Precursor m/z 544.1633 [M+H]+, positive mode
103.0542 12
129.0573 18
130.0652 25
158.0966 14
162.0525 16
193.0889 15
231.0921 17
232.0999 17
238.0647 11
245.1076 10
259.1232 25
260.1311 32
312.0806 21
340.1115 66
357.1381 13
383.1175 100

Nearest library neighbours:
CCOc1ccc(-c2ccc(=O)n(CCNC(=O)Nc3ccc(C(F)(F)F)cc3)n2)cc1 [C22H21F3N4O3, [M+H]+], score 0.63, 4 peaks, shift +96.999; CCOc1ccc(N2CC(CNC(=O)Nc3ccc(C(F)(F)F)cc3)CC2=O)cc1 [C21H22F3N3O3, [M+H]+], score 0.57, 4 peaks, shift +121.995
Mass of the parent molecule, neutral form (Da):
543.1552
Give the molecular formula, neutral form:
C26H24F3N5O3S
Functional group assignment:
sulfonamide; urea; benzene ring; pyrazole; trifluoromethyl
Enter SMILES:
NS(=O)(=O)c1ccc(-n2nc(CCCNC(=O)Nc3ccc(C(F)(F)F)cc3)cc2-c2ccccc2)cc1
Proposed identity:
PTUPB
MS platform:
Orbitrap ID-X, MSn scans merged into one pseudo-MS2
Collision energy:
stepped or merged NCE 20/30/40/60
